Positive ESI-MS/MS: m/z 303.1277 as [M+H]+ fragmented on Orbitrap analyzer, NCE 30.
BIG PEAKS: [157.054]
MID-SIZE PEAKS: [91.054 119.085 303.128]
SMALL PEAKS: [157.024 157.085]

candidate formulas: C9H17F3N4O4 (+0.8 ppm), C15H18N4OS (+1.0 ppm), C13H20FN2O3P (+2.9 ppm), C10H22O10 (-2.9 ppm); 19 CHNOPSFCl formulas within 5 ppm
formula: C15H18N4OS
precursor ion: C15H19N4OS+
fragments: 157.054 C5H9N4S+, 119.085 C9H11+, 91.054 C7H7+
smiles: CCC(C(=O)Nc1nnc2n1CCCS2)c1ccccc1
